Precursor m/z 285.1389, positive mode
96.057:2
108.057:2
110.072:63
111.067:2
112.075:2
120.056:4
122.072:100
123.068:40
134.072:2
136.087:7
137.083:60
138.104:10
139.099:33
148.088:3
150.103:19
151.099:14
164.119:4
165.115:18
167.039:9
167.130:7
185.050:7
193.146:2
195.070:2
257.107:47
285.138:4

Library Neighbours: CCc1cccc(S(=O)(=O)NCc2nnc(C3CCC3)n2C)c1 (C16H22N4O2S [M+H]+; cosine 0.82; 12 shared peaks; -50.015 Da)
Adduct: [M+H]+
Candidate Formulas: C12H20N4O2S (+3.3 ppm), C11H22ClFN2O3 (+4.7 ppm), C9H18F2N4O4 (+7.1 ppm); 26 CHNOPSFCl formulas within 10 ppm
Formula: C12H20N4O2S
Fragments: 137.083 C6H9N4+; 122.072 C6H8N3+; 110.072 C5H8N3+
Groups: sulfonamide
Smiles: C=CCCS(=O)(=O)NCc1nnc(C2CCC2)n1C
Instrument: Bruker timsTOF Pro 2
Collision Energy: 40 eV
Ccs: 166.8
